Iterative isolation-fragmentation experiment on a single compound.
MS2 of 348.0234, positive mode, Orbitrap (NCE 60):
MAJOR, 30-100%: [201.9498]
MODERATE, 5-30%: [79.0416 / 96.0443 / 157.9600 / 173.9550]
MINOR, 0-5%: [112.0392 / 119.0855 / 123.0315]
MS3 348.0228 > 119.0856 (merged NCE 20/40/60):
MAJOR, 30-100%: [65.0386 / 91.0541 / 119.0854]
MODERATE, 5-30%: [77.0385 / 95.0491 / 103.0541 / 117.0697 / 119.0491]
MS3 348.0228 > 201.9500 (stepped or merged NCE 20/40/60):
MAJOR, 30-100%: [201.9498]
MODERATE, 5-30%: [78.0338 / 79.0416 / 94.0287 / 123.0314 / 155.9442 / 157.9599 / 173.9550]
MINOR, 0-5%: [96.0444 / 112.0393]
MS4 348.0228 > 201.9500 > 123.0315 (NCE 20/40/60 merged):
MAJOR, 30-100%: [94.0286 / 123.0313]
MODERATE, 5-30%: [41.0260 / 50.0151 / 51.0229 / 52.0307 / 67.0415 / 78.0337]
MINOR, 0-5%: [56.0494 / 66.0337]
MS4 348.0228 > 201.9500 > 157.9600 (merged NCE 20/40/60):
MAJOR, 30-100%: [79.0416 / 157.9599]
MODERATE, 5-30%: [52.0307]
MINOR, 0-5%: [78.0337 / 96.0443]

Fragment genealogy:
C16H15BrNO3+ -(C7H4BrNO3)-> C9H11+
C16H15BrNO3+ -(C10H10O)-> C6H5BrNO2+ -(Br)-> C6H5NO2+
C16H15BrNO3+ -(C10H10O)-> C6H5BrNO2+ -(CO2)-> C5H5BrN+
Ionization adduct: [M+H]+. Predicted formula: C16H14BrNO3. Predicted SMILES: Cc1ccc(C(=O)C(C)OC(=O)c2ccc(Br)cn2)cc1.
